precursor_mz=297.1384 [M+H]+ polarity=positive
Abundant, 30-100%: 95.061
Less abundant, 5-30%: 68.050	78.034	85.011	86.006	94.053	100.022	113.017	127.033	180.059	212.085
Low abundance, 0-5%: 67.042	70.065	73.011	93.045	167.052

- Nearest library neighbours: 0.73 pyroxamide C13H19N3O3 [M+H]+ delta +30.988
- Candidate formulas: C13H26ClO3P (+1.1 ppm), C13H20N4O2S (+1.4 ppm), C10H18F6N2O (-4.1 ppm), C13H17FN4O3 (+9.0 ppm); 27 CHNOPSFCl formulas within 10 ppm
- MolecularFormula: C13H20N4O2S
- Which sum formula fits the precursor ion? C13H21N4O2S+
- Which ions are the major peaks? 180.059 C8H10N3S+; 95.061 C5H7N2+; 78.034 C5H4N+
- Identify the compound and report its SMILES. COCCc1nsc(N2CCCC2C(=O)NC2CC2)n1
- MS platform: Bruker timsTOF Pro 2
- CE: 60 eV
- Collision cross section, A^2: 165.4
